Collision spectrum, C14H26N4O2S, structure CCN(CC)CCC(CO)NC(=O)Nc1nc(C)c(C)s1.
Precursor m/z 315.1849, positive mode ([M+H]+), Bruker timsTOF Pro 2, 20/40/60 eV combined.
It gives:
74.097 2 C4H12N+
86.097 6 C5H12N+
129.049 18 C5H9N2S+
155.028 8 C6H7N2OS+
159.114 3 C7H15N2O2+
161.166 3 C8H21N2O+
187.145 100 C9H19N2O2+
315.186 3 C14H27N4O2S+
Collision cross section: 176.2
